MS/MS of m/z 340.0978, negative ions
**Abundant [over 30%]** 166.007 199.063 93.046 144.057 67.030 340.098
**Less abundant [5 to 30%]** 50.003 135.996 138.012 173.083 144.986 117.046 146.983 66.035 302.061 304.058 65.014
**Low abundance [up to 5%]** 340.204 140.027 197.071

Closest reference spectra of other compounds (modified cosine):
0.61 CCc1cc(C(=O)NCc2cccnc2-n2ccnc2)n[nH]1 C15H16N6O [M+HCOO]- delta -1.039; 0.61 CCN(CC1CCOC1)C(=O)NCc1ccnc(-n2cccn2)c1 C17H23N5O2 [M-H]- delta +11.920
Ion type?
[M-H]-
Which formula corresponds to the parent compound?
C17H16ClN5O
Predicted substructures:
urea, benzene ring, pyridine, imidazole, aryl chloride
Tentative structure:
O=C(NCc1cccc(Cl)c1)NCc1ccnc(-n2ccnc2)c1
MS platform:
Orbitrap ID-X, MSn scans merged into one pseudo-MS2
Collision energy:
merged NCE 20/30/40/60
